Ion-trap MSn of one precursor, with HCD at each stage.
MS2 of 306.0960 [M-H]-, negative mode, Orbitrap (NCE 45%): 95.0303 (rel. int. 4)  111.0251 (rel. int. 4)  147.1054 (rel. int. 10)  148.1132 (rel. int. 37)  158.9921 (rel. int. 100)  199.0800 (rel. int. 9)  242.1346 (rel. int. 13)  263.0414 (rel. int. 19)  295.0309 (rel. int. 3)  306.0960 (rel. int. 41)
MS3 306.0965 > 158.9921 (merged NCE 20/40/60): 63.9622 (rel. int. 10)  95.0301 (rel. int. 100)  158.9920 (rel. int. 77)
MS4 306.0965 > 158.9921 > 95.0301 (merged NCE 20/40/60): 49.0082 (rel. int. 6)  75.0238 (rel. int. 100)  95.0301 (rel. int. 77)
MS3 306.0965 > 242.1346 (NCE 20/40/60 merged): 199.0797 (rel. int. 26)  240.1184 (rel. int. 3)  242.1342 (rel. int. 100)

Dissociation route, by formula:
C16H17FNO2S- -(C10H13N)-> C6H4FO2S- -(O2S)-> C6H4F-
formula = C16H18FNO2S
smiles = CCCCc1ccc(NS(=O)(=O)c2ccc(F)cc2)cc1
